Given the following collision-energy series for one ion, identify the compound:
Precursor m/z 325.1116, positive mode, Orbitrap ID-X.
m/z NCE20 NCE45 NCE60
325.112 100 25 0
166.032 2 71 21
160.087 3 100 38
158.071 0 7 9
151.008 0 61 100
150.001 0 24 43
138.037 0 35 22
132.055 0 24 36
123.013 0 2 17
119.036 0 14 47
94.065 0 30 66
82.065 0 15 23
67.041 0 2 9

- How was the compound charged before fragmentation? [M+H]+
- Peak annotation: 166.032 C8H8NOS+, 160.087 C9H10N3+, 150.001 C7H4NOS+, 138.037 C7H8NS+, 132.055 C7H6N3+, 123.013 C6H5NS+, 94.065 C6H8N+
- Which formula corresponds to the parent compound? C17H16N4OS
- Output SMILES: C(=O)(Nc1ccccc1SC)c1ccc2nc(C3CC3)cn2n1
